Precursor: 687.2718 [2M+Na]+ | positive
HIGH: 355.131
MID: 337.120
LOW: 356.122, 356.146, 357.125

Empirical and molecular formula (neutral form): C17H21ClN4O
MS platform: Bruker timsTOF Pro 2
Energy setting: 60 eV
CCS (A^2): 266.4
